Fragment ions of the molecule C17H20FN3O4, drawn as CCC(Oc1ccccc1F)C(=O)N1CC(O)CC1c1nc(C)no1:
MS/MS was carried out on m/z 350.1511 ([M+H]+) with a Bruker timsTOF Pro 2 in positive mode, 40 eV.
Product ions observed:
83.0267 = 12
86.0606 = 43 [C4H8NO+]
95.0299 = 4 [C6H4F+]
97.0454 = 8 [C6H6F+]
105.0707 = 4
108.0815 = 4
111.0248 = 28 [C6H4FO+]
111.0566 = 9
113.0406 = 6 [C6H6FO+]
125.0404 = 100 [C7H6FO+]
126.0924 = 19 [C7H12NO+]
153.0720 = 100 [C9H10FO+]
Ion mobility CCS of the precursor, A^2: 176.3
